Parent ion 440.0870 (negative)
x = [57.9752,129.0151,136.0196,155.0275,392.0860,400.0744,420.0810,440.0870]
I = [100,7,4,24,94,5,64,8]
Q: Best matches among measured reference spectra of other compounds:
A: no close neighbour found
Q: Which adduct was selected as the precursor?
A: [M-H]-
Q: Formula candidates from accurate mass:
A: C12H27Cl2FN5O3PS (+2.1 ppm), C10H17F6N9S2 (-2.2 ppm), C22H17F2N3O3S (-3.6 ppm), C14H25Cl2F3N3O3P (-4.5 ppm); 142 CHNOPSFCl formulas within 5 ppm
Q: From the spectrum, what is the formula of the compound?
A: C22H17F2N3O3S
Q: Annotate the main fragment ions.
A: 420.0810 C22H15FN3O3S-; 400.0744 C22H14N3O3S-
Q: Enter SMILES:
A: Cc1nc2scc(-c3cccc(NC(=O)COc4ccc(F)cc4F)c3)n2c(=O)c1C
Q: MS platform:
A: Orbitrap ID-X
Q: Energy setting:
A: NCE 15
